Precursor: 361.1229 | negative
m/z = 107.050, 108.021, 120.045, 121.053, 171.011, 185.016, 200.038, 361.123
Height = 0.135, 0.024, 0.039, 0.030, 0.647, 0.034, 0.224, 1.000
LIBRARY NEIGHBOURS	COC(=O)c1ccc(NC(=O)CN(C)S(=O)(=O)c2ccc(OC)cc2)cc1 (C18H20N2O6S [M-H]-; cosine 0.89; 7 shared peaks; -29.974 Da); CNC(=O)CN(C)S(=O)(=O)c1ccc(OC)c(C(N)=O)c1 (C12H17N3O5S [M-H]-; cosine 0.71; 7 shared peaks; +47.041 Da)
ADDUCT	[M-H]-
FORMULA	C18H22N2O4S
FRAGMENTS	200.038 C8H10NO3S-, 171.011 C7H7O3S-, 107.050 C7H7O-
RDBE	9
SMILES	COc1ccc(S(=O)(=O)N(C)CC(=O)Nc2c(C)cccc2C)cc1
INSTRUMENT	Bruker timsTOF Pro 2
COLLISION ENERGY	stepped 20/40/60 eV
CCS	195.0
